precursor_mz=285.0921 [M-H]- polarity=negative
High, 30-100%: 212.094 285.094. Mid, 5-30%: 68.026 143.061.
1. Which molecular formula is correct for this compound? C13H14N6S
2. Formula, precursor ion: C13H13N6S-
3. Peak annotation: 143.061 C9H7N2-, 68.026 C2H2N3-
4. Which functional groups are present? benzene ring
5. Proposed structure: c1(C)nsc(NCc2ccc(Cn3cncn3)cc2)n1
6. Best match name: 3-methyl-N-({4-[(1H-1,2,4-triazol-1-yl)methyl]phenyl}methyl)-1,2,4-thiadiazol-5-amine
7. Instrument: Bruker timsTOF Pro 2
8. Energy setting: 20/40/60 eV combined
9. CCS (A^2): 174.1
